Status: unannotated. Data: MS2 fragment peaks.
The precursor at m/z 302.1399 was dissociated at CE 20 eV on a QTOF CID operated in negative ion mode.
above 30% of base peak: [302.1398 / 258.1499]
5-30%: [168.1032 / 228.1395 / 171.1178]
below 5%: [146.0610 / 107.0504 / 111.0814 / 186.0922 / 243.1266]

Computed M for [M-H]-: 302.1399 + 1.0073 = 303.1472
Only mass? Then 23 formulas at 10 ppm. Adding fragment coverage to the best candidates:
C8H23FN5O4P 0.0 ppm, 98%
C17H21NO4 +0.4 ppm, 100%
C11H22N5O3P +3.8 ppm, 100%
Parsimony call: C17H21NO4 (+0.4 ppm, RDBE 8) beats C11H22N5O3P, which covers the fragments equally but needs more heteroatom kinds.
Given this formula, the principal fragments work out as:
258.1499 C16H20NO2-, loss of carbon dioxide (CO2)
228.1395 C15H18NO-, loss of C2H2O3
168.1032 C9H14NO2-, loss of C8H6O2
146.0610 C9H8NO-, loss of C8H12O3
Annotated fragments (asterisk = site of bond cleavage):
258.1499 *c1ccc(CN(C)C(=O)C2CCOC2C(=C)C)cc1
168.1032 *N(C)C(=O)C1CCOC1C(=C)C
The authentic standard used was rac-4-({N-methyl-1-[(2R,3S)-2-(prop-1-en-2-yl)oxolan-3-yl]formamido}methyl)benzoic acid, C17H21NO4, SMILES C=C(C)C1OCCC1C(=O)N(C)Cc1ccc(C(=O)O)cc1.
